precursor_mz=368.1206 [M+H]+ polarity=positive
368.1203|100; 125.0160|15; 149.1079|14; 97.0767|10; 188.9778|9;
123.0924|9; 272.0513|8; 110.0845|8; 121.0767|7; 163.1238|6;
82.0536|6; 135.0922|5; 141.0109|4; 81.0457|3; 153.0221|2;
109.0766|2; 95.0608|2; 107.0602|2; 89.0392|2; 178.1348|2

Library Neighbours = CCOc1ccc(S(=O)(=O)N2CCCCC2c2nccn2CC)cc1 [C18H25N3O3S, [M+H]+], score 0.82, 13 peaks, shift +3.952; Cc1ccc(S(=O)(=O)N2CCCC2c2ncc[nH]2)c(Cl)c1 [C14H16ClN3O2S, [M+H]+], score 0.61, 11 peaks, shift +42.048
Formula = C17H22ClN3O2S
Fragments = 188.9778 C7H6ClO2S+, 149.1079 C9H13N2+, 125.0160 C7H6Cl+, 123.0924 C7H11N2+, 97.0767 C5H9N2+
Groups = sulfonamide; benzene ring; piperidine; imidazole; aryl chloride
Smiles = CCn1ccnc1C1CCCCN1S(=O)(=O)c1ccc(C)cc1Cl
Instrument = Bruker timsTOF Pro 2
Collision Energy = stepped 20/40/60 eV
Ccs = 178.6
